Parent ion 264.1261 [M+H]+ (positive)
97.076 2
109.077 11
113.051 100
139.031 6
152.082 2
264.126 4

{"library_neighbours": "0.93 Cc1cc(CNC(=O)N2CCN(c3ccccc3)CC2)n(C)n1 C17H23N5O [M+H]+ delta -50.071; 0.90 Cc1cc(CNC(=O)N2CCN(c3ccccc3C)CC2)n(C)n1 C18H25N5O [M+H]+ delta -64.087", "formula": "C12H14FN5O", "smiles": "Cc1c(CNC(=O)Nc2ccncc2F)cnn1C", "name": "3-[(1,5-dimethyl-1H-pyrazol-4-yl)methyl]-1-(3-fluoropyridin-4-yl)urea", "instrument": "Bruker timsTOF Pro 2", "collision_energy": "20 eV", "ccs": "163.5"}
